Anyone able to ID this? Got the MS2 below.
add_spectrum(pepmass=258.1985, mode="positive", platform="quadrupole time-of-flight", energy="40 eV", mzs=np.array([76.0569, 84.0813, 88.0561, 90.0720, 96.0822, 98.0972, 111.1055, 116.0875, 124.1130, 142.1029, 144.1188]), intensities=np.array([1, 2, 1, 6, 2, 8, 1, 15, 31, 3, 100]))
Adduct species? [M+H]+
What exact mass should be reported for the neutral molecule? 257.1903
Ion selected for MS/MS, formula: C13H25FN3O+
Q: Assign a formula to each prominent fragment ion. 144.1188 C8H15FN+, 124.1130 C8H14N+, 116.0875 C6H11FN+
Assignment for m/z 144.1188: C8H15FN+
Product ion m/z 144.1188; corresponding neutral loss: C5H10N2O
Indicative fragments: 84.0813 = tetrahydropyridinium (piperidine type)
Give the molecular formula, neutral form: C13H24FN3O
Calculate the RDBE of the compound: 3
Functional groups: amide, tertiary amine, piperidine, pyrrolidine
Can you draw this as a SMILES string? NC(=O)C1CCCN1C1CCN(CCCF)CC1
